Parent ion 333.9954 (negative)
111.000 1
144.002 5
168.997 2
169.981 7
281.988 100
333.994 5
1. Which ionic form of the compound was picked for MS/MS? [M-H]-
2. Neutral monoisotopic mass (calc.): 335.0028
3. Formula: C15H8Cl2FN3O
4. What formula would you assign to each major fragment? 144.002 C6H4ClFN-
5. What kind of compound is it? Benzene and substituted derivatives / Phenylhydrazines
6. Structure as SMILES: N#CC(=NNc1ccc(F)c(Cl)c1)C(=O)c1ccc(Cl)cc1
7. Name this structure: SC99
8. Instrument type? Orbitrap ID-X
9. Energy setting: NCE 30
